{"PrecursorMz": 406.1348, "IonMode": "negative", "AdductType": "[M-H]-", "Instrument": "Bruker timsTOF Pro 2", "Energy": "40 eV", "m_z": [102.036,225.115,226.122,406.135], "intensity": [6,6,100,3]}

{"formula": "C21H21N5O2S", "precursor_ion": "C21H20N5O2S-", "fragments": "225.115 C13H13N4-, 102.036 C7H4N-", "smiles": "N#Cc1ccc(CS(=O)(=O)Nc2cccc(-c3nnc4n3CCCCC4)c2)cc1"}
